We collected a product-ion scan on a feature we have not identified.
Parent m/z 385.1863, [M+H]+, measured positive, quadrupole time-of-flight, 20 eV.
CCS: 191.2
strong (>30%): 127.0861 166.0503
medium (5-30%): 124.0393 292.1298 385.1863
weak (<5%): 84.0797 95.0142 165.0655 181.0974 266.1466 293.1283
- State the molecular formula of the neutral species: C20H24N4O4
- Identify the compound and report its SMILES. O=C(CCNC(=O)c1ccco1)NC1CCN(C(=O)Nc2ccccc2)CC1
